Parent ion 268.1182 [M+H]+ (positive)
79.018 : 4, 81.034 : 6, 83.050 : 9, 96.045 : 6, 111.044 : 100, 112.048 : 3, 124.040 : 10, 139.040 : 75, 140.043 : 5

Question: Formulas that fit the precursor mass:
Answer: C13H17NO5 (+0.9 ppm), C11H19F2NO2S (+1.7 ppm), C8H18ClN5O3 (+4.1 ppm), C11H14FN5O2 (-8.3 ppm); 12 CHNOPSFCl formulas within 10 ppm
Question: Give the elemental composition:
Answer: C13H17NO5
Question: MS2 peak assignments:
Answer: 139.040 C7H7O3+; 124.040 C6H6NO2+; 111.044 C6H7O2+; 96.045 C5H6NO+; 83.050 C5H7O+
Question: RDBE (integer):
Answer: 6
Question: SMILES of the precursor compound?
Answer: COCc1ccc(C(=O)NC2CCC(C(=O)O)C2)o1
Question: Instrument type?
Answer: Bruker timsTOF Pro 2
Question: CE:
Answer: 40 eV
